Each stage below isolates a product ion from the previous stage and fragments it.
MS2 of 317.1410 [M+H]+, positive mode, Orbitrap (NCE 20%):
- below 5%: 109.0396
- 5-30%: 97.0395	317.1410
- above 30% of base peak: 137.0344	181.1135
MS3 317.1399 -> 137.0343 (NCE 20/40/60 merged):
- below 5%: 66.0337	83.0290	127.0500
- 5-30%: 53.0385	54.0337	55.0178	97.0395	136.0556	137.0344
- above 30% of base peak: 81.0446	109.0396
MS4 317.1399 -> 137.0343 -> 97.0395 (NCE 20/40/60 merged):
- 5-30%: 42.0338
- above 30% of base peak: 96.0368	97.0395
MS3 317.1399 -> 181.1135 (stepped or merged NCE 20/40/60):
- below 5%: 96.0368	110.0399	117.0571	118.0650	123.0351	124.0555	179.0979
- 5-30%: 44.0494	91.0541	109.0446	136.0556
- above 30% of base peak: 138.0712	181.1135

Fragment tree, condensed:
C16H18FN4O2+ -(C10H13FN2)-> C6H5N2O2+ -(C2O)-> C4H5N2O+
C16H18FN4O2+ -(C6H4N2O2)-> C10H14FN2+
{"formula": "C16H17FN4O2", "smiles": "C1CN(C(=O)Cn2ncccc2=O)CCN1c1ccc(F)cc1"}
